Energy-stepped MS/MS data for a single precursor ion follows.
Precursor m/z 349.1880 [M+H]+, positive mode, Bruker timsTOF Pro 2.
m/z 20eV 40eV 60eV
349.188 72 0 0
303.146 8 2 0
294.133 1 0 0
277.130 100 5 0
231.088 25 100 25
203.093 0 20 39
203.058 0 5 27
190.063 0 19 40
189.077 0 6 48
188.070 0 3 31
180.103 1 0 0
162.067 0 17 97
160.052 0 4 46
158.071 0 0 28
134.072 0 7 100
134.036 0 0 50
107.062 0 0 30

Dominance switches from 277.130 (C13H17N4O3+) to 134.072 (C7H8N3+) across the collision energy range.
FRAGMENTS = 277.130 C13H17N4O3+, 231.088 C11H11N4O2+, 203.093 C10H11N4O+, 203.058 C9H7N4O2+, 190.063 C9H8N3O2+, 189.077 C9H9N4O+, 162.067 C8H8N3O+, 160.052 C8H6N3O+
FORMULA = C17H24N4O4
SMILES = CCOC(=O)c1c(C)nn2c(=O)cc(CN3CCOCC3(C)C)[nH]c12
NAME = ethyl 5-[(3,3-dimethylmorpholin-4-yl)methyl]-2-methyl-7-oxo-4H,7H-pyrazolo[1,5-a]pyrimidine-3-carboxylate
